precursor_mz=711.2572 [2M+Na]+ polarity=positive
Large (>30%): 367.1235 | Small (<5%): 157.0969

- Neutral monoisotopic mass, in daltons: 344.1336
- Which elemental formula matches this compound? C19H18F2N2O2
- Inferred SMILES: Cc1cccc(NC(=O)c2cc(F)cc(F)c2)c1C(=O)N1CCCC1
- MS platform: Bruker timsTOF Pro 2
- Energy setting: 60 eV
- CCS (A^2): 260.4
